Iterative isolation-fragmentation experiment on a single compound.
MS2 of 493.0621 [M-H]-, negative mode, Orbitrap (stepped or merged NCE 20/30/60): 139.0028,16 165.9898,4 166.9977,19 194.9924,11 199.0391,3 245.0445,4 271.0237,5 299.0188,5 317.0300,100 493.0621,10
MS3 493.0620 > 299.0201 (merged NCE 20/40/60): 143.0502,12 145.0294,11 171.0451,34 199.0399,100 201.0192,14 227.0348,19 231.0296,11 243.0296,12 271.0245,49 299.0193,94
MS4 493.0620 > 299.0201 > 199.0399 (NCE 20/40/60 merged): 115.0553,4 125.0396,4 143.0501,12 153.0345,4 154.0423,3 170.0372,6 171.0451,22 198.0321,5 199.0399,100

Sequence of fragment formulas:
C21H17O14- -(C6H10O7)-> C15H7O7-
1. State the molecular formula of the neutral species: C21H18O14
2. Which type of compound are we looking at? Flavonoids
3. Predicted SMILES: O=C(O)C1OC(Oc2c(O)cc(O)c3c(=O)c(O)c(-c4ccc(O)c(O)c4)oc23)C(O)C(O)C1O
4. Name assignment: Hibifolin
